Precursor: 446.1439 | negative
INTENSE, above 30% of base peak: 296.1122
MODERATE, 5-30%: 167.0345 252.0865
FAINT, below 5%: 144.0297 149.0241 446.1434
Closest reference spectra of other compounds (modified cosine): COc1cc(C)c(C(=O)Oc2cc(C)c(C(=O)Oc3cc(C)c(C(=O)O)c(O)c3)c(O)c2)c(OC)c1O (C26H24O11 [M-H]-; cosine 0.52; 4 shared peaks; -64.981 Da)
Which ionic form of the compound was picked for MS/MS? [M-H]-
Which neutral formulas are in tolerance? C17H29Cl2F2N3O4 (+1.9 ppm), C13H28Cl2FN9OS (+2.9 ppm), C22H25NO9 (-3.9 ppm); 107 CHNOPSFCl formulas within 5 ppm
Empirical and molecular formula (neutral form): C22H25NO9
Which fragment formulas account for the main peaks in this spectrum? 252.0865 C12H14NO5-, 144.0297 C5H6NO4-
Class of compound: Depsides and depsidones
Give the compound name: 2-[[4-(2,4-dihydroxy-3,5,6-trimethylbenzoyl)oxy-2-hydroxy-6-methylbenzoyl]amino]-3-hydroxybutanoic acid
Structure, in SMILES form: Cc1cc(OC(=O)c2c(C)c(C)c(O)c(C)c2O)cc(O)c1C(=O)NC(C(=O)O)C(C)O
Which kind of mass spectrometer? Orbitrap ID-X
CE: 20% (normalized)
